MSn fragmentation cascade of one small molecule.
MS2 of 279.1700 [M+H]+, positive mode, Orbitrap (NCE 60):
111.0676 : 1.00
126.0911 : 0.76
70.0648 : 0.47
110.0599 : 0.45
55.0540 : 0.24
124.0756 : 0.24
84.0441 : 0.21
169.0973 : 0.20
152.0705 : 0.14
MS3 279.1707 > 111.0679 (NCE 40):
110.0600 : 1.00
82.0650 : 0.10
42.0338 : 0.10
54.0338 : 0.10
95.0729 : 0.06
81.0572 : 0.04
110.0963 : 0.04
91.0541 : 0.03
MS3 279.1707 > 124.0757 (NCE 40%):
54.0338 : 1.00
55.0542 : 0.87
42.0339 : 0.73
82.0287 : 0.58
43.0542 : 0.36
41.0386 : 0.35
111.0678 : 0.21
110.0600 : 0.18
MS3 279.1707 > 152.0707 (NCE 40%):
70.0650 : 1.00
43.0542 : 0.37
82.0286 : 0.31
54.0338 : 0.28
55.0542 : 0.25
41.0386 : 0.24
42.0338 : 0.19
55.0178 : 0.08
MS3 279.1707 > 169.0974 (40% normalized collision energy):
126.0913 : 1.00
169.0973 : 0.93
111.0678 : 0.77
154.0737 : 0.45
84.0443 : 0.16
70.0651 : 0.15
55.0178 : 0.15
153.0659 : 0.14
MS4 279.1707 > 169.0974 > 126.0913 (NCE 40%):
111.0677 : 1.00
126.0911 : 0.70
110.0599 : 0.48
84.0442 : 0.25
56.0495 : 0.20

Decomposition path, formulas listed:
C15H23N2O3+ -(C9H14NO2)-> C6H9NO+
C15H23N2O3+ -(C8H13NO2)-> C7H10NO+
C15H23N2O3+ -(C7H13NO)-> C8H10NO2+
C15H23N2O3+ -(C7H10O)-> C8H13N2O2+ -(CHNO)-> C7H12NO+
formula	C15H22N2O3
smiles	Cc1nc(C(C)C)oc1C(=O)NC1CCOC1C1CC1
